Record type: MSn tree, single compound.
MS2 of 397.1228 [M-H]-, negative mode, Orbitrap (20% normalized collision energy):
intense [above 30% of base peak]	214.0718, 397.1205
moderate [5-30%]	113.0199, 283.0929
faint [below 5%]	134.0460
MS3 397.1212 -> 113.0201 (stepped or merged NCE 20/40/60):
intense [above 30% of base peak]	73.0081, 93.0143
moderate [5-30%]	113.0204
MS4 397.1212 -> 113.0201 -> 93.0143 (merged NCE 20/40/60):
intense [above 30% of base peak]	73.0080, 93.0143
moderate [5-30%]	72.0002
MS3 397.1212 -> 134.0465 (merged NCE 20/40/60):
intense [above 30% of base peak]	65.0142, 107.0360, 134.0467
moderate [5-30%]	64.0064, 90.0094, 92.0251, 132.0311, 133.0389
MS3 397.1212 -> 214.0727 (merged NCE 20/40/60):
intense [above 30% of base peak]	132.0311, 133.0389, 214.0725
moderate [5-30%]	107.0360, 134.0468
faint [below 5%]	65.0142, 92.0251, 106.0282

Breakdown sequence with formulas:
C19H15F2N6O2- -(C13H12N6O2)-> C6H3F2- -(FH)-> C6H2F-
C19H15F2N6O2- -(C14H11F2NO2)-> C5H4N5-
C19H15F2N6O2- -(C9H7F2NO)-> C10H8N5O-
1. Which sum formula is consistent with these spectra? C19H16F2N6O2
2. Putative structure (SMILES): O=C(NCCn1ncc2c(NCc3ccco3)ncnc21)c1ccc(F)cc1F
